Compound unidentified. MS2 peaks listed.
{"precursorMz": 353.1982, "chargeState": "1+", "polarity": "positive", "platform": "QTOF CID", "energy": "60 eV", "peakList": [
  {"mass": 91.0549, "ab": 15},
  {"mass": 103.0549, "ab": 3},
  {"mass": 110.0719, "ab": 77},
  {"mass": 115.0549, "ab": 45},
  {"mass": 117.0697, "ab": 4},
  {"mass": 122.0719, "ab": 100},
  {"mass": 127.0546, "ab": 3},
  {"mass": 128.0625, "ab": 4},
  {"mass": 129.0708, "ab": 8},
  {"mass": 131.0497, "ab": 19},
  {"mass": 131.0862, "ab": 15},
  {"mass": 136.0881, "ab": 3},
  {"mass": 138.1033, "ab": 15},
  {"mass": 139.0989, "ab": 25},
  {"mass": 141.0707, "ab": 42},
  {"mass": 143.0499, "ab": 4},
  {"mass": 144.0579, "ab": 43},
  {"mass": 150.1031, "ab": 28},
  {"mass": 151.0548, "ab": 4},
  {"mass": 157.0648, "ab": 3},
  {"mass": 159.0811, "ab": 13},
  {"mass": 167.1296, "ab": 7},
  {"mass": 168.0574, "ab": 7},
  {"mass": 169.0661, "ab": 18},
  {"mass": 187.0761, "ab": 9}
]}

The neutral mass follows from [M+H]+ as 353.1982 - 1.0073 = 352.1909 Da.
Taking C20H24N4O2 from the 39 candidates at 10 ppm (+2.8 ppm error, RDBE 11).
Diagnostic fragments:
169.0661 C12H9O+, loss of C8H16N4O
150.1031 C8H12N3+, loss of C12H13NO2
141.0707 C11H9+, loss of C9H16N4O2
139.0989 C6H11N4+, loss of C14H14O2
131.0862 C10H11+, loss of C10H14N4O2
131.0497 C9H7O+, loss of C11H18N4O
122.0719 C6H8N3+, loss of C14H17NO2
115.0549 C9H7+, loss of C11H18N4O2
110.0719 C5H8N3+, loss of C15H17NO2
Compound: Cn1c(CNC(=O)C2CC23CCOc2ccccc23)nnc1C1CCC1; Formula: C20H24N4O2
